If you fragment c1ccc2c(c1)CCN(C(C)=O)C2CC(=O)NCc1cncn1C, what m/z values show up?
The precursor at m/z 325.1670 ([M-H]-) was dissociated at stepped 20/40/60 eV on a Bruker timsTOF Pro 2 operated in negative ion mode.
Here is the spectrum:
Dominant [over 30%]: 81.0458 [C4H5N2-]; 152.0829 [C7H10N3O-]; 283.1582 [C16H19N4O-]; 325.1667 [C18H21N4O2-]. Intermediate [5 to 30%]: 188.1071 [C12H14NO-]; 266.1293 [C16H16N3O-].
CCS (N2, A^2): 181.2
